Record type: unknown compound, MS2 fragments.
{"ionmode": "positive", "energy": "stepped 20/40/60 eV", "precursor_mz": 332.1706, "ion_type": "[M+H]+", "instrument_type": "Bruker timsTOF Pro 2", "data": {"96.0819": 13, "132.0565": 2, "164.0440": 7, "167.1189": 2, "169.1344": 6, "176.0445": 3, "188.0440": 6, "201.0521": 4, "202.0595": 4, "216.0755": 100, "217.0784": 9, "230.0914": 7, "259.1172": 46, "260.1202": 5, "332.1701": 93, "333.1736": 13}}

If [M+H]+ is correct, the neutral compound is 332.1706 - 1.0073 = 331.1633 Da.
35 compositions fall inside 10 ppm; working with C14H20F3N5O (+4.0 ppm; RDBE 6).
My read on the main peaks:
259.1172 C11H14F3N4+, loss of C3H7NO
230.0914 C10H11F3N3+, loss of C4H10N2O
216.0755 C9H9F3N3+, loss of C5H12N2O
188.0440 C7H5F3N3+, loss of C7H16N2O
169.1344 C9H17N2O+, loss of C5H4F3N3
164.0440 C5H5F3N3+, loss of C9H16N2O
96.0819 C6H10N+, loss of C8H11F3N4O
The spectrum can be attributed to N,N-dimethyl-2-(4-{[6-(trifluoromethyl)pyridazin-3-yl]amino}piperidin-1-yl)acetamide, C14H20F3N5O, O=C(CN1CCC(Nc2ccc(C(F)(F)F)nn2)CC1)N(C)C.
